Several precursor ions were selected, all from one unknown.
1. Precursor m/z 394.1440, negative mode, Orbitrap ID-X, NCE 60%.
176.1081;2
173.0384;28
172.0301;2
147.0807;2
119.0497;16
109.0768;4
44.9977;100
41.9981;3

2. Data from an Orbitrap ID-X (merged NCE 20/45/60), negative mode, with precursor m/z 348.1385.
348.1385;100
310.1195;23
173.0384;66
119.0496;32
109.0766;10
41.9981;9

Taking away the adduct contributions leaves 349.1458 from 394.1440 as [M+HCOO]-, 349.1458 from 348.1385 as [M-H]-.
Empirical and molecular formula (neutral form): C17H23N3O3S
Note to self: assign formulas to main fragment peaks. from the [M+HCOO]- precursor, 173.0384 C6H9N2O2S-; 119.0497 C8H7O-; 109.0768 C6H9N2-
SMILES: Cc1nn(C)c(C)c1S(=O)(=O)N1CCC(c2ccc(O)cc2)CC1
